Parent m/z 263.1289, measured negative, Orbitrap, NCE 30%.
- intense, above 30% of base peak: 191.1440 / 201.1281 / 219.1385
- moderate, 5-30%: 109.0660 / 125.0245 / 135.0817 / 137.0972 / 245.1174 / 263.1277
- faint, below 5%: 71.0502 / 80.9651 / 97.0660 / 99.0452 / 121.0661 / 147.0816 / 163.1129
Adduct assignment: [M-H]-. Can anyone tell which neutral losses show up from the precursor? CO2 (carbon dioxide) to 219.1385. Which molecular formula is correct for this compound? C15H20O4. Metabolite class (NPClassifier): Terpenoids > Sesquiterpenoids. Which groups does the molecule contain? lactone; ketone; alcohol. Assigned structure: CC1=CCCC(C)C(=O)CC2=C(C)C(=O)OC2(O)C1. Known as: (9E)-11a-hydroxy-3,6,10-trimethyl-6,7,8,11-tetrahydro-4H-cyclodeca[b]furan-2,5-dione. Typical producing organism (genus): Curcuma.
